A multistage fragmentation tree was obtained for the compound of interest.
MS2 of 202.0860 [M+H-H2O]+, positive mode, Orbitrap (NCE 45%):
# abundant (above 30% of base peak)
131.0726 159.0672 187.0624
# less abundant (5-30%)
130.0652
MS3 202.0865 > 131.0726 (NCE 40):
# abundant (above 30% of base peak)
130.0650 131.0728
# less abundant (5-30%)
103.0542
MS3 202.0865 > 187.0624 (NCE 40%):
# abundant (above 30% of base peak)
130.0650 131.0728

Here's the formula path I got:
C12H12NO2+ -(C3H3O2)-> C9H9N+
C12H12NO2+ -(CH3)-> C11H9NO2+
Identify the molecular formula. C12H13NO3. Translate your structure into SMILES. COc1ccc2c(c1)c(C(=O)O)c(C)n2C.
